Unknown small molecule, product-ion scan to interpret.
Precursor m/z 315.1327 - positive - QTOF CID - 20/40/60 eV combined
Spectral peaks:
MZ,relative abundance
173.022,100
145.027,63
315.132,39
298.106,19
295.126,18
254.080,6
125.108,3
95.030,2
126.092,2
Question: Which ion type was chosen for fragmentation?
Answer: [M+H]+
Question: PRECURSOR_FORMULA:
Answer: C15H18F3N2O2+
Question: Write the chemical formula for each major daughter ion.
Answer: 298.106 C15H15F3NO2+; 295.126 C15H17F2N2O2+; 254.080 C13H11F3NO+; 173.022 C8H4F3O+; 145.027 C7H4F3+
Question: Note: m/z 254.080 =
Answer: C13H11F3NO+
Question: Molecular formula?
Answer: C15H17F3N2O2
Question: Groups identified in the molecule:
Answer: amide; benzene ring; piperidine; trifluoromethyl
Question: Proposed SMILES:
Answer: NC(=O)CC1CCN(C(=O)c2ccccc2C(F)(F)F)CC1
